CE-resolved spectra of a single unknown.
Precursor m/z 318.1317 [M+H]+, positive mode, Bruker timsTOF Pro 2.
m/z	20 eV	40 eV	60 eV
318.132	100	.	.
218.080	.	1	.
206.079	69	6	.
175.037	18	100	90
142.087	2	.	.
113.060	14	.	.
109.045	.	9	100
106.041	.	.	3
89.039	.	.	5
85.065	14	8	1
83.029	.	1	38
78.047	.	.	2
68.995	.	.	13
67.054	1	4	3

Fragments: 206.079 C9H11F3NO+, 175.037 C8H6F3O+, 113.060 C6H9O2+, 85.065 C5H9O+, 68.995 CF3+
Formula: C15H18F3NO3
Smiles: C1OCCCC1C(=O)N(C)Cc1cccc(OC(F)(F)F)c1
